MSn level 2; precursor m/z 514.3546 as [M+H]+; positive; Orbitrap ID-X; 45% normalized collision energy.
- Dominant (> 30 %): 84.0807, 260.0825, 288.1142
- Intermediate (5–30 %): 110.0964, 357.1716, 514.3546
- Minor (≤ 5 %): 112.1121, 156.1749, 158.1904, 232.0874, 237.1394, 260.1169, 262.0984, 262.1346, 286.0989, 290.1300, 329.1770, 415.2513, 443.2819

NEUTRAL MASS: 513.3468
PRECURSOR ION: C32H44N5O+
FORMULA: C32H43N5O
SMILES: CC(C)CCN(CCC(C)C)C(=O)c1ccc2nc(-c3ccc(C#N)cc3)c(CCCN3CCCC3)n2c1
